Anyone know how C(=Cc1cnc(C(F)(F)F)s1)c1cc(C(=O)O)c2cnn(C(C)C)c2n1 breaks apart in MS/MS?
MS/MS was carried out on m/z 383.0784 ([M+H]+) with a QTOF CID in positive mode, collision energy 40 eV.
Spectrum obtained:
over 30%	341.0320 [C13H8F3N4O2S+],246.0335
5 to 30%	277.0538 [C15H9N4S+],271.0286 [C12H7N4O2S+],239.0565,232.0177,202.0491,188.0284
Collision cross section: 192.9
